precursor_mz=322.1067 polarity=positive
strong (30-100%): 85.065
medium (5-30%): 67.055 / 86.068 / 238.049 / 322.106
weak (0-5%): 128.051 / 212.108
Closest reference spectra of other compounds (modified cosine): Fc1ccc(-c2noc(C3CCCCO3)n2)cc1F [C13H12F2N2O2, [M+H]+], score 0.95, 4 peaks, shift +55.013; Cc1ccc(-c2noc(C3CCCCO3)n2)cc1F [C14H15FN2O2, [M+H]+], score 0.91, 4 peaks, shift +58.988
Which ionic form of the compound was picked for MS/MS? [M+H]+
Possible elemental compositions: C14H15F4NO3 (+1.9 ppm), C8H16F4N5O2P (+5.1 ppm), C17H12FN5O (-9.9 ppm); 63 CHNOPSFCl formulas within 10 ppm
Top-ranked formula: C14H15F4NO3
Structure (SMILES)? O=C(CC(F)(F)F)Nc1cc(F)ccc1OCC1CCCO1
MS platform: Bruker timsTOF Pro 2
Collision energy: 20 eV
CCS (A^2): 162.8
